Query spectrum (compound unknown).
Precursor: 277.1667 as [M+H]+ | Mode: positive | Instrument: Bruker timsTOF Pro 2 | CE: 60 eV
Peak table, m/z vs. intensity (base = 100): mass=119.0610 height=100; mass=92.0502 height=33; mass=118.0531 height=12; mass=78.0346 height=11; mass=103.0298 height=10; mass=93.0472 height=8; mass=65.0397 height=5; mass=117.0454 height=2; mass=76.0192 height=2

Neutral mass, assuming [M+H]+: 277.1667 - 1.0073 = 276.1594 Da.
Within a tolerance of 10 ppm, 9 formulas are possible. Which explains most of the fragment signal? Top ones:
C11H21FN4O3 -1.3 ppm, 3%
C14H20N4O2 +2.9 ppm, 92%
C12H25N2O3P -3.1 ppm, 12%
C13H25ClN2O2 -3.7 ppm, 5%
C9H21ClN8 +6.0 ppm, 5%
Given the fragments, C14H20N4O2 is the most plausible formula (+2.9 ppm; RDBE 7).
Interpretation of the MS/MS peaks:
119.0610 C7H7N2+, loss of C7H14N2O2
118.0531 C7H6N2+, loss of C7H15N2O2
103.0298 C6H3N2+, loss of C8H18N2O2
92.0502 C6H6N+, loss of C8H15N3O2
78.0346 C5H4N+, loss of C9H17N3O2
Candidate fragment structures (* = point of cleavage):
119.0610 *Cc1cc(C#N)n(C)c1
118.0531 *Cc1cc(C#N)n(C)c1
103.0298 *c1cc(C#N)n(C)c1
92.0502 *Cc1cc(*)n(C)c1
Final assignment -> 2-{1-[(5-cyano-1-methyl-1H-pyrrol-3-yl)methyl]-3-hydroxypiperidin-3-yl}acetamide, C14H20N4O2, Cn1cc(CN2CCCC(O)(CC(N)=O)C2)cc1C#N
